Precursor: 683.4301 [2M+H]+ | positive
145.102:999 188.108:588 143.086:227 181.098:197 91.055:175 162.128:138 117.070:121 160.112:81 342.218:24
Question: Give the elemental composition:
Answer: C20H27N3O2
Question: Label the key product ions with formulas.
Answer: 188.108 C12H14NO+, 181.098 C9H13N2O2+, 162.128 C11H16N+, 160.112 C11H14N+, 145.102 C11H13+, 143.086 C11H11+, 117.070 C9H9+, 91.055 C7H7+
Question: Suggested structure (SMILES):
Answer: O=C(NCC1CC(=O)N(C2CC2)C1)N1CCC(Cc2ccccc2)C1
Question: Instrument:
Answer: Bruker timsTOF Pro 2
Question: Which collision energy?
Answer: 60 eV
Question: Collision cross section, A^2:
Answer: 253.7
